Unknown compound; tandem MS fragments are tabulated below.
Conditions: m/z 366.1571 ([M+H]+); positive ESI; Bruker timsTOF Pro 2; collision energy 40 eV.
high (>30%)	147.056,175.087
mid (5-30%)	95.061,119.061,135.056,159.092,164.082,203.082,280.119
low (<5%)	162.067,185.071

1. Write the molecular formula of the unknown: C19H19N5O3
2. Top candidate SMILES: c1c(C(=O)Nc2ccccc2N2CCCC2=O)noc1Cn1cc(C)cn1
